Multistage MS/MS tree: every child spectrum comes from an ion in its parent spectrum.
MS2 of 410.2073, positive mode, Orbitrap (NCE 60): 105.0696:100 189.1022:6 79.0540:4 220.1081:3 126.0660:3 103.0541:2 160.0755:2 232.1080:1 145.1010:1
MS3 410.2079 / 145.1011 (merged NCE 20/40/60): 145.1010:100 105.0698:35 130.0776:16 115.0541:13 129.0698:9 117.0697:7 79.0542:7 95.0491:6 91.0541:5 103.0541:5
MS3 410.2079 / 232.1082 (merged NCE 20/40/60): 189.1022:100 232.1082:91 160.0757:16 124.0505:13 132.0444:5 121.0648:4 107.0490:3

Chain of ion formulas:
C23H28N3O4+, minus C12H15N3O4 gives C11H13+
C23H28N3O4+, minus C11H14O2 gives C12H14N3O2+
ADDUCT: [M+H]+
FORMULA: C23H27N3O4
CLASS: Benzene and substituted derivatives / Phenoxyacetic acid derivatives
SMILES: Cc1ccc(Cn2nc(CCCc3ccc(OC(C)(C)C(=O)O)cc3)[nH]c2=O)cc1
